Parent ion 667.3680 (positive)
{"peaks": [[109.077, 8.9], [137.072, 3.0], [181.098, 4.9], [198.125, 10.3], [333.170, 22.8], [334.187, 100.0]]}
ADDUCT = [2M+H]+
FORMULA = C16H23N5O3
FRAGMENTS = 334.187 C16H24N5O3+, 198.125 C9H16N3O2+, 181.098 C9H13N2O2+, 109.077 C6H9N2+
SMILES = C1(Oc2cnn(CC)c2)COCC1NC(=O)Cc1c(C)n[nH]c1C
INSTRUMENT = Bruker timsTOF Pro 2
COLLISION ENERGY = stepped 20/40/60 eV
CCS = 250.5
